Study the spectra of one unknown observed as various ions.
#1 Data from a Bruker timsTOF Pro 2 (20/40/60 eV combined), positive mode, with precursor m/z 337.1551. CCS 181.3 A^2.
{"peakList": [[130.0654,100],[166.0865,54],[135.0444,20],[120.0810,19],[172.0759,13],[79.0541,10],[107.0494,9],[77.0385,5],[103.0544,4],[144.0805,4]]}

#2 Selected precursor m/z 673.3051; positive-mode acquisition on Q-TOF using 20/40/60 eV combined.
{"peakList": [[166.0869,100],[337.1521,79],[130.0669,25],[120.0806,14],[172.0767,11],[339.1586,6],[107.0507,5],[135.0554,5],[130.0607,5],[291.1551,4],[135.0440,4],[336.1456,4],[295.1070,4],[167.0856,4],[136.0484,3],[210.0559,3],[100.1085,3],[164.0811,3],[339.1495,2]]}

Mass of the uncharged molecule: 336.1478 from 337.1551 as [M+H]+, 336.1489 from 673.3051 as [2M+H]+.
- Which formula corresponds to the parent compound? C20H20N2O3
- Peak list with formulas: from the [M+H]+ precursor, 172.0759 C11H10NO+, 166.0865 C9H12NO2+, 135.0444 C8H7O2+, 130.0654 C9H8N+, 120.0810 C8H10N+
- Structure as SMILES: CN(C(=O)CCc1ccc2[nH]ccc2c1)C(C(=O)O)c1ccccc1
